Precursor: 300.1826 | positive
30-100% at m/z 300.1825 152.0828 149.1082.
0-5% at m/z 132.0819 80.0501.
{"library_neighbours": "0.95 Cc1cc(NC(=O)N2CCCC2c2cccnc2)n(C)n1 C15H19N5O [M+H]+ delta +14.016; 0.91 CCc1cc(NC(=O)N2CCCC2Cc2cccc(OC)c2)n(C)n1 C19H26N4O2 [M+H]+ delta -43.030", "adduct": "[M+H]+", "formula": "C16H21N5O", "precursor_ion": "C16H22N5O+", "groups": "urea; pyridine; pyrrolidine; pyrazole", "smiles": "Cc1nn(C)c(C)c1NC(=O)N1CCCC1c1cccnc1", "name": "2-(pyridin-3-yl)-N-(1,3,5-trimethyl-1H-pyrazol-4-yl)pyrrolidine-1-carboxamide", "instrument": "Bruker timsTOF Pro 2", "collision_energy": "20 eV", "ccs": "174.3"}
